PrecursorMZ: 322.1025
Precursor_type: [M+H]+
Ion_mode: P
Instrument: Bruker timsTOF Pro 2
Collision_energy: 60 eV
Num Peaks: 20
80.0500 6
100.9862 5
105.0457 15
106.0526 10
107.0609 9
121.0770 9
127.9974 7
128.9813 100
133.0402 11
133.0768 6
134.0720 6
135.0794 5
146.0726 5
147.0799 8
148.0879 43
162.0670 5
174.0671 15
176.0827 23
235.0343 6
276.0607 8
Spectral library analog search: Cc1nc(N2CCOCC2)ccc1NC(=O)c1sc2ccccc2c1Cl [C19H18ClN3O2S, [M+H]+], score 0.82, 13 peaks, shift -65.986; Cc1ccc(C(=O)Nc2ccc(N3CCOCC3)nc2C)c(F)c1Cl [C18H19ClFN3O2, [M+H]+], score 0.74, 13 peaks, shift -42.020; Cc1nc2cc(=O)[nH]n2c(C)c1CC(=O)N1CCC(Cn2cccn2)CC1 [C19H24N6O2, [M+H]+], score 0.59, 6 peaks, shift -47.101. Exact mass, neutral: 321.0947. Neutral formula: C15H16FN3O2S. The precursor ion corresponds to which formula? C15H17FN3O2S+. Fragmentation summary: 276.0607 C13H11FN3OS+; 235.0343 C11H8FN2OS+; 128.9813 C5H2FOS+; 127.9974 C5H3FNS+; 107.0609 C6H7N2+; 106.0526 C6H6N2+; 100.9862 C4H2FS+. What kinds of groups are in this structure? amide; pyridine; morpholine; thiophene; aryl fluoride. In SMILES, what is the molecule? Cc1nc(N2CCOCC2)ccc1NC(=O)c1sccc1F.
